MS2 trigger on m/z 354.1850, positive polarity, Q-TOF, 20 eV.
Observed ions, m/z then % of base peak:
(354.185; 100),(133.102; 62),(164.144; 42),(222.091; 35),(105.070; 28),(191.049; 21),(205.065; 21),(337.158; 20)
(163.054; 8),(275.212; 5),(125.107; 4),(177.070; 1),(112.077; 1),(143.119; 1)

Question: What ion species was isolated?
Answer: [M+H]+
Question: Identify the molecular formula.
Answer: C17H27N3O3S
Question: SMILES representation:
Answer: c1(C)ccccc1CC(C)N(C)C(=O)C1CCN(S(N)(=O)=O)CC1
